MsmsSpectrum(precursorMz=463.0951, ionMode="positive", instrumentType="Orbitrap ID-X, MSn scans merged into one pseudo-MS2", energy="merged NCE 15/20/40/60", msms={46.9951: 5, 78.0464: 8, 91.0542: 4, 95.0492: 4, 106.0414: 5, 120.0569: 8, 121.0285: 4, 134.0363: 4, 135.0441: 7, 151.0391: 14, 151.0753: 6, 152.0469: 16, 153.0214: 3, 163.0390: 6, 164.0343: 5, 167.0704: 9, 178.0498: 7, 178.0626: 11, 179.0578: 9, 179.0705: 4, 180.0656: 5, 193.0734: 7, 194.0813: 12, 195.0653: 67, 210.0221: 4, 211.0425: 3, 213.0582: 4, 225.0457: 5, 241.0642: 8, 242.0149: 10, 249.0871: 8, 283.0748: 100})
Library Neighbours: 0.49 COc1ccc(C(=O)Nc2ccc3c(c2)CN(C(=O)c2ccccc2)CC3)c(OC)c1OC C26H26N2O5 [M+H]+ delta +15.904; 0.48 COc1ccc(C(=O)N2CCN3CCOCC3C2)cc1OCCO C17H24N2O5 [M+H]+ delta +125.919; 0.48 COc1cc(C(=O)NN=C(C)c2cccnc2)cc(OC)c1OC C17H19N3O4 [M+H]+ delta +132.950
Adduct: [M+H]+
Formula: C19H19ClN6O4S
Smiles: COc1ccc(C=NNC(=O)CSc2nnnn2-c2ccc(Cl)cc2)c(OC)c1OC
